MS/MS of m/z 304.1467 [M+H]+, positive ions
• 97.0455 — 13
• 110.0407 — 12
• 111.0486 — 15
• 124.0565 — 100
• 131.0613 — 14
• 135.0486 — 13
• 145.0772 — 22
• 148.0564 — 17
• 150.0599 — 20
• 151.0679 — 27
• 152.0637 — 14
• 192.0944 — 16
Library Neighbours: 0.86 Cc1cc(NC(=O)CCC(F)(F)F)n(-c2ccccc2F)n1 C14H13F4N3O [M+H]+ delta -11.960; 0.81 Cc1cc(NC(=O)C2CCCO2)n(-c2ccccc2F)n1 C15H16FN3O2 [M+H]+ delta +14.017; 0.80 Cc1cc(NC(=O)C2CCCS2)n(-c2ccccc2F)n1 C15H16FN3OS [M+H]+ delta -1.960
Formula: C16H18FN3O2
Fragments: 192.0944 C10H11FN3+; 97.0455 C6H6F+
Smiles: Cc1cc(NC(=O)C2CCOCC2)n(-c2ccccc2F)n1
Instrument: Bruker timsTOF Pro 2
Collision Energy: 60 eV
Ccs: 168.2
